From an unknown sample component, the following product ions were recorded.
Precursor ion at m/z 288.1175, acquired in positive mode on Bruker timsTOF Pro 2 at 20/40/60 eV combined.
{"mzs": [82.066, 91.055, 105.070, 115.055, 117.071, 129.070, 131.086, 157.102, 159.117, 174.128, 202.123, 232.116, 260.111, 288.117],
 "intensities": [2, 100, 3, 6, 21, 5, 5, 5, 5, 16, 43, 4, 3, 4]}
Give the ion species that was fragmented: [M+H]+
State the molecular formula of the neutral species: C15H17N3OS
Structure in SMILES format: O=C(c1cnns1)N1CCC(Cc2ccccc2)CC1
Chemical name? 4-benzyl-1-(1,2,3-thiadiazole-5-carbonyl)piperidine
